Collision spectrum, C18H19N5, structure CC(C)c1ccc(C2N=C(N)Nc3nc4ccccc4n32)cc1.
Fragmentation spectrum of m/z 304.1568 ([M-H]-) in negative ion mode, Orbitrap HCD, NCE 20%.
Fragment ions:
mid: [157.0521 [C8H5N4-], 262.1350 [C17H16N3-]]
high: [132.0567 [C7H6N3-], 304.1570 [C18H18N5-]]
